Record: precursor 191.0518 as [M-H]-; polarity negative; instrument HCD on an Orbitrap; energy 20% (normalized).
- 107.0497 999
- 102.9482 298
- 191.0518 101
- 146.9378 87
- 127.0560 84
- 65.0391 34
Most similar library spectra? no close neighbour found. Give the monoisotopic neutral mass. 192.0598. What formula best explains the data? C8H10F2O3. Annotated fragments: 127.0560 C7H8FO-; 107.0497 C7H7O-; 65.0391 C5H5-. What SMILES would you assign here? CC1(C(=O)O)CCOC12CC2(F)F.
